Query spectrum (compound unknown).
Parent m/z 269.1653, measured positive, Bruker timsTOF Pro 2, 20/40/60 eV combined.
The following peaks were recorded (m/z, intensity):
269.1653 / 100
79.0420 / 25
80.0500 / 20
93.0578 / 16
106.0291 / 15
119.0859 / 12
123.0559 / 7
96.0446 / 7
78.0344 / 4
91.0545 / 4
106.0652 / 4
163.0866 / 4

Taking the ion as [M+H]+, the neutral mass is 269.1653 - 1.0073 = 268.1580 Da.
Candidates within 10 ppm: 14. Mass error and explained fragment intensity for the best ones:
C17H20N2O +1.7 ppm, 100%
C14H21FN2O2 -2.5 ppm, 100%
C10H17FN8 +7.5 ppm, 72%
Equal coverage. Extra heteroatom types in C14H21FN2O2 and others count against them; C17H20N2O stands (+1.7 ppm, RDBE 9).
Fragments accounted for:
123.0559 C6H7N2O+, loss of C11H14
119.0859 C9H11+, loss of C8H10N2O
106.0291 C6H4NO+, loss of C11H17N
80.0500 C5H6N+, loss of C12H15NO
79.0420 C5H5N+, loss of C12H16NO
Here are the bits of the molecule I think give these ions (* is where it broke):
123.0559 *NC(=O)c1ccncc1
119.0859 *Cc1ccc(C)cc1C
106.0291 *C(=O)c1ccncc1
80.0500 *c1ccncc1
Structure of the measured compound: N-[3-(2,4-dimethylphenyl)propyl]pyridine-4-carboxamide, C17H20N2O, Cc1ccc(CCCNC(=O)c2ccncc2)c(C)c1.
